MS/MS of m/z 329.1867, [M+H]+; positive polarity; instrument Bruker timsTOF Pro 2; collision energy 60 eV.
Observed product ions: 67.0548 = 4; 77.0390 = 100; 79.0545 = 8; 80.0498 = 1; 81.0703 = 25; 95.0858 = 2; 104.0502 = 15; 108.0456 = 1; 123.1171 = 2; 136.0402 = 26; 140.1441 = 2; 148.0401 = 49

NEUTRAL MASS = 328.1787
FORMULA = C19H24N2O3
RDBE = 9
SMILES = O=C(CCn1c(=O)oc2ccccc21)N1CCCC1C1CCCC1
